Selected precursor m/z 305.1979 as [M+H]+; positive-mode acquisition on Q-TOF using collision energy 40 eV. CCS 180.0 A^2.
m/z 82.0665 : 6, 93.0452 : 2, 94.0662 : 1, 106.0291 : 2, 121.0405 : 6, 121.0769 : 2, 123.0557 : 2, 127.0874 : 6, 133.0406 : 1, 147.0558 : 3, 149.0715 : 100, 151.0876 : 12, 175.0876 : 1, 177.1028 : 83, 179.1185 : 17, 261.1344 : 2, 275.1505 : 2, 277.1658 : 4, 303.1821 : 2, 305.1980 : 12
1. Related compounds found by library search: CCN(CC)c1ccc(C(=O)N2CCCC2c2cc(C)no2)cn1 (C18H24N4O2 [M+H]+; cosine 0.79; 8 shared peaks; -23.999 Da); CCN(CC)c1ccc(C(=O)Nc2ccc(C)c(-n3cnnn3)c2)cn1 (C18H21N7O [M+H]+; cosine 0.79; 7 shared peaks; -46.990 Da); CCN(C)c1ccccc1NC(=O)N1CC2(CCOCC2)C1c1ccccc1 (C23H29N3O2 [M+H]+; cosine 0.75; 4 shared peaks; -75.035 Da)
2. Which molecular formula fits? C16H24N4O2
3. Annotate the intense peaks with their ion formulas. 277.1658 C14H21N4O2+; 179.1185 C10H15N2O+; 177.1028 C10H13N2O+; 151.0876 C8H11N2O+; 149.0715 C8H9N2O+; 127.0874 C6H11N2O+; 121.0405 C6H5N2O+; 82.0665 C5H8N+
4. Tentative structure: CCN(CC)c1ccc(C(=O)N2CCC(C(N)=O)CC2)cn1
